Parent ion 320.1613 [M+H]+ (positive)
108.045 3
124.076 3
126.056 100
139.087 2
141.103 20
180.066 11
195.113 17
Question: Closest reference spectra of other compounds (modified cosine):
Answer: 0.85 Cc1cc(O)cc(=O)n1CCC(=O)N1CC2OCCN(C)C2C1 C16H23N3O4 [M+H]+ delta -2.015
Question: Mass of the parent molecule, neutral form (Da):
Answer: 319.1532
Question: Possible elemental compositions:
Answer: C17H17N7 (-1.6 ppm), C19H20F3N (-2.4 ppm), C16H21N3O4 (+2.6 ppm), C14H26NO5P (-2.6 ppm); 30 CHNOPSFCl formulas within 10 ppm
Question: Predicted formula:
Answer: C16H21N3O4
Question: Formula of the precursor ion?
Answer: C16H22N3O4+
Question: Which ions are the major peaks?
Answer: 195.113 C10H15N2O2+, 180.066 C9H10NO3+, 141.103 C7H13N2O+, 126.056 C6H8NO2+, 124.076 C7H10NO+
Question: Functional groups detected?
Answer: amide, lactam, pyridine, piperidine
Question: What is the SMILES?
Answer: Cc1cc(O)cc(=O)n1CCC(=O)N1CCCC2C(=O)NCC21
Question: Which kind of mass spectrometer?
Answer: Bruker timsTOF Pro 2
Question: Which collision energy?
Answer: 40 eV
Question: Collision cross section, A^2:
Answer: 179.0
